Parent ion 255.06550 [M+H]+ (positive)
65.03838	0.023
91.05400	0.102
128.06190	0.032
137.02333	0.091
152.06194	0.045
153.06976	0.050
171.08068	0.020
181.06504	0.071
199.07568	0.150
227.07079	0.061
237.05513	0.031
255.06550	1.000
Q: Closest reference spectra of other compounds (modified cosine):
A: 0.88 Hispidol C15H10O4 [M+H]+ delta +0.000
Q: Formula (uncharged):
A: C15H10O4
Q: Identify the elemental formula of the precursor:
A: C15H11O4+
Q: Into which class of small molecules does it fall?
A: Isoflav-2-enes
Q: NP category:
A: Shikimates and Phenylpropanoids > Isoflavonoids > Isoflavones
Q: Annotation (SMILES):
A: O=c1c(-c2ccc(O)cc2)coc2cc(O)ccc12
Q: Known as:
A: daidzein
Q: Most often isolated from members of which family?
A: Fabaceae
Q: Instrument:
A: Orbitrap ID-X
Q: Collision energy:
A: merged NCE 20/45/60
